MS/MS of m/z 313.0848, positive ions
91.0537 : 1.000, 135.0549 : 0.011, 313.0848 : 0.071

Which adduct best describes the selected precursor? [M+H]+. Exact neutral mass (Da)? 312.0778. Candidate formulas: C16H13ClN4O (-0.8 ppm), C8H16F4N2O4S (+2.7 ppm), C13H13F5O3 (-3.1 ppm), C12H14FN4O3P (-3.9 ppm); 33 CHNOPSFCl formulas within 5 ppm. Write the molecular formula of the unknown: C16H13ClN4O. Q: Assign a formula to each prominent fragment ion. 91.0537 C7H7+. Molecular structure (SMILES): O=C(NCc1ccccc1)c1ncn(-c2ccc(Cl)cc2)n1. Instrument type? Orbitrap ID-X. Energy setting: NCE 20%.
